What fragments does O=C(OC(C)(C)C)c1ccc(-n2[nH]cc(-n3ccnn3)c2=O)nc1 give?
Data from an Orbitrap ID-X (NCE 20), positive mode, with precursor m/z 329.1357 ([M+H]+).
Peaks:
[[329.136,3] <C15H17N6O3+> / [273.073,100] <C11H9N6O3+> / [120.089,14] / [119.085,85] / [96.080,18]]
